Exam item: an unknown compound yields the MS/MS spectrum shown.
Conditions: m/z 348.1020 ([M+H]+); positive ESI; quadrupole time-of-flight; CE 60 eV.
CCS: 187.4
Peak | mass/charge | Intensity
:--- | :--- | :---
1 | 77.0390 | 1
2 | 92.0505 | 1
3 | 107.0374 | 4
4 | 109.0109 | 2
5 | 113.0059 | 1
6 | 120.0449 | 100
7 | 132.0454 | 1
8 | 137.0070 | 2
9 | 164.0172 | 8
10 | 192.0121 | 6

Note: [M+H]+ assumed; M = 348.1020 - 1.0073 = 347.0947 Da.
Accurate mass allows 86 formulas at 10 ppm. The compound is C16H17N3O4S (+2.2 ppm, 10 rings plus double bonds).
With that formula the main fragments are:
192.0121 C9H6NO2S+, loss of C7H12N2O2
164.0172 C8H6NOS+, loss of C8H12N2O3
120.0449 C7H6NO+, loss of C9H12N2O3S
107.0374 C6H5NO+, loss of C10H13N2O3S
Output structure Cc1ccc(-c2nc(C(=O)N3CCC4NC(=O)OCC4C3)cs2)o1, formula C16H17N3O4S.
